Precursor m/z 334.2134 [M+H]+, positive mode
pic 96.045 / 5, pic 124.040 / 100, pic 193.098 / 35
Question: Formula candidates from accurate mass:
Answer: C18H27N3O3 (+2.6 ppm), C18H30ClF2N (+7.9 ppm), C16H26F3N3O (+10.0 ppm); 18 CHNOPSFCl formulas within 10 ppm
Question: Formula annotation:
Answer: C18H27N3O3
Question: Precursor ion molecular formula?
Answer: C18H28N3O3+
Question: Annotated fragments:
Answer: 193.098 C10H13N2O2+; 124.040 C6H6NO2+; 96.045 C5H6NO+
Question: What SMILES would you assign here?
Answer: CCc1nc(C(=O)N2CCCC2C(=O)NCC2CCCCC2)co1
Question: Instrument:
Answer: Bruker timsTOF Pro 2
Question: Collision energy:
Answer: 40 eV
Question: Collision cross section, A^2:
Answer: 187.7
